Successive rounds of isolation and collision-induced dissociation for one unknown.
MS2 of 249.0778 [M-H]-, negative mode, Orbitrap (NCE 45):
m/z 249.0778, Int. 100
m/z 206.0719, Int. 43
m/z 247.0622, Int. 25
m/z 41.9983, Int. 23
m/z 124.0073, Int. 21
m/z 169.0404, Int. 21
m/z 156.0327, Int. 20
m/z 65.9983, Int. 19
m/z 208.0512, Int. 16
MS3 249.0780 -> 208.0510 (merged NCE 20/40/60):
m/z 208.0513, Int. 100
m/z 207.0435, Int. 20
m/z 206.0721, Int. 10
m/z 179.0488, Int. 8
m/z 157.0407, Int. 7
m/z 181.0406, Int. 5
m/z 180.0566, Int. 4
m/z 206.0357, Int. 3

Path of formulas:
C14H9N4O- -(C2H3N)-> C12H6N3O-
- What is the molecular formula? C14H10N4O
- Which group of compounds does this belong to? Pyridines and derivatives / Bipyridines and oligopyridines
- Tentative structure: Cc1[nH]c(=O)c(C#N)cc1-c1ccc2nccn2c1
- Identify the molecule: Olprinone
